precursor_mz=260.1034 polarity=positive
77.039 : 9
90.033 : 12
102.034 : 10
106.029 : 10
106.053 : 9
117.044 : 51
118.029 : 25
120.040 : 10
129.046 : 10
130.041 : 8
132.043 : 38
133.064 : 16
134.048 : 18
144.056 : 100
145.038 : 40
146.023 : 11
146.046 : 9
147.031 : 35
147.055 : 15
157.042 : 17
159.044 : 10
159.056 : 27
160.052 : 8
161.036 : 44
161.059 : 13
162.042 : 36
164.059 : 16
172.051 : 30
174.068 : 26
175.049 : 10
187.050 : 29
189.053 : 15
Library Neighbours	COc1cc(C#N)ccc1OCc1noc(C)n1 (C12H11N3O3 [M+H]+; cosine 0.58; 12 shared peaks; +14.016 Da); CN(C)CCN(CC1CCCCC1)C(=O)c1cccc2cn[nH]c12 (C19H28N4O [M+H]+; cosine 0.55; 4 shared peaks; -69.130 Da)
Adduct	[M+H]+
Formula	C13H13N3O3
Precursor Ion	C13H14N3O3+
Fragments	187.050 C10H7N2O2+, 172.051 C9H6N3O+, 159.056 C9H7N2O+, 147.031 C8H5NO2+, 132.043 C8H6NO+
Groups	methoxy, nitrile, benzene ring
Smiles	CCc1nc(COc2ccc(C#N)cc2OC)no1
Instrument	Bruker timsTOF Pro 2
Collision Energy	40 eV
Ccs	160.9
